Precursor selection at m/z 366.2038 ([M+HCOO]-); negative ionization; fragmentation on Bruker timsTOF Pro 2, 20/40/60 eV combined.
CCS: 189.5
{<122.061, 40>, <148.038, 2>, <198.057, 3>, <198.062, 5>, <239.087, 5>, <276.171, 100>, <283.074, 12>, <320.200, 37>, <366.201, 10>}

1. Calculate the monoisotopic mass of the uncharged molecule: 321.2052
2. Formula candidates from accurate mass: C17H27N3O3 (+1.1 ppm), C12H28ClN7O (+3.8 ppm), C15H32NO4P (-4.0 ppm), C10H24FN9O2 (+5.9 ppm), C13H23N9O (+9.5 ppm); 15 CHNOPSFCl formulas within 10 ppm
3. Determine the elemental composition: C17H27N3O3
4. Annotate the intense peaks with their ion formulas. 276.171 C15H22N3O2-, 122.061 C7H8NO-
5. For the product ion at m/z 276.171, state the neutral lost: C3H6O3
6. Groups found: alcohol, secondary amine, urea, benzene ring
7. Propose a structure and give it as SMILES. O=C(NCc1ccccc1OCCO)NCC1CCCCCN1
